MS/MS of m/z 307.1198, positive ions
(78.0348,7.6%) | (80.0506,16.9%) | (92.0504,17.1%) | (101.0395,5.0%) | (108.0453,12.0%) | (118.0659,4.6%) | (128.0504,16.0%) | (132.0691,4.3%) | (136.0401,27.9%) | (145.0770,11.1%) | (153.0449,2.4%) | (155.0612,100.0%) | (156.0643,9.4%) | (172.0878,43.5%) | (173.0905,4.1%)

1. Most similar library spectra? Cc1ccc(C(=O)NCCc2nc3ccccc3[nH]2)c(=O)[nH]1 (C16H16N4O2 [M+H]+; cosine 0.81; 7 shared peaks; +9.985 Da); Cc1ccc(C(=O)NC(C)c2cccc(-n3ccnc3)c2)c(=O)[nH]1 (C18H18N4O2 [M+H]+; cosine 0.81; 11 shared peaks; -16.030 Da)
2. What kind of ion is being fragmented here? [M+H]+
3. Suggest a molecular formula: C17H14N4O2
4. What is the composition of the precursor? C17H15N4O2+
5. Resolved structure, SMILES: n1cc(-c2ccccn2)ccc1NC(=O)c1c[nH]c(C)cc1=O
6. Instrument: Bruker timsTOF Pro 2
7. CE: 60 eV
8. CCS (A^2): 170.8
